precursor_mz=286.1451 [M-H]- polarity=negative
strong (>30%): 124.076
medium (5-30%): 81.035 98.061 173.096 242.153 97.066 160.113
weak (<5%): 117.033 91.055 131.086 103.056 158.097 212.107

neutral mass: 287.1521
candidate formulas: C17H21NO3 (+0.8 ppm), C15H23F2NS (+1.6 ppm), C14H22FNO4 (-3.2 ppm), C7H22FN7O2S (-5.6 ppm), C15H18FN5 (-7.8 ppm); 16 CHNOPSFCl formulas within 10 ppm
formula: C17H21NO3
fragments: 242.153 C16H20NO-; 173.096 C12H13O-; 124.076 C7H10NO-; 98.061 C5H8NO-; 81.035 C5H5O-
smiles: O=C(O)c1ccccc1C1CCN(C(=O)CC2CC2)CC1
instrument: Bruker timsTOF Pro 2
collision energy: 40 eV
ccs: 177.5
